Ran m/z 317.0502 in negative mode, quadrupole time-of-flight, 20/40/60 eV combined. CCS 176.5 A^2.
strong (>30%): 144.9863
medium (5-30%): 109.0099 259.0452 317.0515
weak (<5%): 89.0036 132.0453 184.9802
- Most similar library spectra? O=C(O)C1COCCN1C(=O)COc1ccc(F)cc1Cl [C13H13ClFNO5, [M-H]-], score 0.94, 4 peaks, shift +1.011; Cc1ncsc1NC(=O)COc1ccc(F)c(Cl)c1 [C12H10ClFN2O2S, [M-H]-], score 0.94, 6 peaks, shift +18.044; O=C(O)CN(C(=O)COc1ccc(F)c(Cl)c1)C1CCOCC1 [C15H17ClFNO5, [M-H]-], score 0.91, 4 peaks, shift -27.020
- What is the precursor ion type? [M-H]-
- Formulas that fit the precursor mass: C16H12ClFN2O2 (+1.1 ppm), C16H15ClN2OS (-5.9 ppm), C9H17ClF2N4S2 (+7.4 ppm), C19H8F2N2O (-9.4 ppm); 75 CHNOPSFCl formulas within 10 ppm
- Which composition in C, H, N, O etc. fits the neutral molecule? C16H12ClFN2O2
- What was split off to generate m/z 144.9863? C10H8N2O
- Can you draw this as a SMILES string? N#CCc1ccc(NC(=O)COc2ccc(F)cc2Cl)cc1
